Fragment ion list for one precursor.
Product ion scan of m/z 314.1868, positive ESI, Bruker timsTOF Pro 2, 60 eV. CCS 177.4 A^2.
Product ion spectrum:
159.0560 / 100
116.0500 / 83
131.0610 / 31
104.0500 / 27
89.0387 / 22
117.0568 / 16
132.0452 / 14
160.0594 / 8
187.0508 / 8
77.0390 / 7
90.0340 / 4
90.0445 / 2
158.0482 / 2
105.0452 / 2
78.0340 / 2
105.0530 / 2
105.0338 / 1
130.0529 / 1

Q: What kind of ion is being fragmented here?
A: [M+H]+
Q: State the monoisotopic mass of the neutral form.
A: 313.1790
Q: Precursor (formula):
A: C18H24N3O2+
Q: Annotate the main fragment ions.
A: 187.0508 C10H7N2O2+, 159.0560 C9H7N2O+, 132.0452 C8H6NO+, 131.0610 C8H7N2+, 116.0500 C8H6N+, 104.0500 C7H6N+, 89.0387 C7H5+, 77.0390 C6H5+
Q: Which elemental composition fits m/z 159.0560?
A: C9H7N2O+
Q: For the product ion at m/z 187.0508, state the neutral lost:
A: C8H17N
Q: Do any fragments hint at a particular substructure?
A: 77.0390 = phenyl
Q: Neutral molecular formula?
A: C18H23N3O2
Q: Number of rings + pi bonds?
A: 9
Q: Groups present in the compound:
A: amide; benzene ring; piperidine; imidazole
Q: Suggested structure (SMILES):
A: C1CC(C(C)C)CCN1C(=O)c1cccc(-n2cc[nH]c2=O)c1
